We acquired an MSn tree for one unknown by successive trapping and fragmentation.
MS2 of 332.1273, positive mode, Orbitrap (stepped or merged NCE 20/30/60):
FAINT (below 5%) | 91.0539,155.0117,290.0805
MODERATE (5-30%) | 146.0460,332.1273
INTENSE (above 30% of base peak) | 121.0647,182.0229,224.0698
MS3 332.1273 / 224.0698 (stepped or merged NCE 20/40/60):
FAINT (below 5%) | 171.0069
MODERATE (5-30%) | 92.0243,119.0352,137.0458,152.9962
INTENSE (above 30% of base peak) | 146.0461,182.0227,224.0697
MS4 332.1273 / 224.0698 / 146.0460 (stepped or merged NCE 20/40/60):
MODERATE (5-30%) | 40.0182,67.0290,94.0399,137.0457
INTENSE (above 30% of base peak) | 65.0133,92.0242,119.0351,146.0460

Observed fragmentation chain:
C16H19ClN5O+, minus C7H8O gives C9H11ClN5+, minus C3H7Cl gives C6H4N5+
Q: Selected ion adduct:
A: [M+H]+
Q: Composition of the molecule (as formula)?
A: C16H18ClN5O
Q: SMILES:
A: COc1ccc(CNc2nc(Cl)nc3c2ncn3C(C)C)cc1
